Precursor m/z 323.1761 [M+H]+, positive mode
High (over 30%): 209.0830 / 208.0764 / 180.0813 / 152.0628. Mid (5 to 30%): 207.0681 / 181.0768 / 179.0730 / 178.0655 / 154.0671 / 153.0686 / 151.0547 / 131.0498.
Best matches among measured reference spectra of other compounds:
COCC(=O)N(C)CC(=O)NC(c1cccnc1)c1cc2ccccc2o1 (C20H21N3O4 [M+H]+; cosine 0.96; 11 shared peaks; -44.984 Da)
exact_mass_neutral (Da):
322.1681
Which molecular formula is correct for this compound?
C20H22N2O2
Which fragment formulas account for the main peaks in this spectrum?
209.0830 C14H11NO+; 208.0764 C14H10NO+; 207.0681 C14H9NO+; 180.0813 C13H10N+; 179.0730 C13H9N+; 178.0655 C13H8N+; 131.0498 C9H7O+
Please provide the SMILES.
c12ccccc1oc(C(NC(=O)C(CC)CC)c1cccnc1)c2
What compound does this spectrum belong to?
N-[(1-benzofuran-2-yl)(pyridin-3-yl)methyl]-2-ethylbutanamide
Which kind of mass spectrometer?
Bruker timsTOF Pro 2
Collision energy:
60 eV
Collision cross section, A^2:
187.7
